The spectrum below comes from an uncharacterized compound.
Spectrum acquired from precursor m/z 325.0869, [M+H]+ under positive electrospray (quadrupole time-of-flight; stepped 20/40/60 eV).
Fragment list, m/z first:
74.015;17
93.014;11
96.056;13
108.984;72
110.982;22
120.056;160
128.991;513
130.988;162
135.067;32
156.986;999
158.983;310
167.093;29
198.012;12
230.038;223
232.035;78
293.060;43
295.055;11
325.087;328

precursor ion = C14H15ClFN4O2+
fragments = 230.038 C10H10ClFNO2+; 156.986 C7H3ClFO+; 128.991 C6H3ClF+
formula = C14H14ClFN4O2
smiles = COC1CC(c2ncn[nH]2)N(C(=O)c2ccc(F)c(Cl)c2)C1
